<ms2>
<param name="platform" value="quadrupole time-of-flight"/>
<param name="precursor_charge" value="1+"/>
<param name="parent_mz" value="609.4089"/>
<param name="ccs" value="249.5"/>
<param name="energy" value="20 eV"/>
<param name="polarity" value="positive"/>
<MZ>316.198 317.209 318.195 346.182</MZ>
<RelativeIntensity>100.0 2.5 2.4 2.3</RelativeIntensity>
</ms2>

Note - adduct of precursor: [2M+Na]+
Computed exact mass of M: 293.2103
Assigned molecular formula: C16H27N3O2
